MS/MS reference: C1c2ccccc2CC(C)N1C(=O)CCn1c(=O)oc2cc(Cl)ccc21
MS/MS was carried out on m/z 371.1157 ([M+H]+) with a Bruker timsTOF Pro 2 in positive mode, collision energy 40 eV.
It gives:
# strong (30-100%)
182.001 [C8H5ClNO2+]
# medium (5-30%)
111.000	131.086 [C10H11+]	138.011 [C7H5ClN+]	148.113 [C10H14N+]	202.123 [C13H16NO+]	224.011 [C10H7ClNO3+]
# weak (0-5%)
91.055 [C7H7+]	170.001 [C7H5ClNO2+]
CCS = 190.4
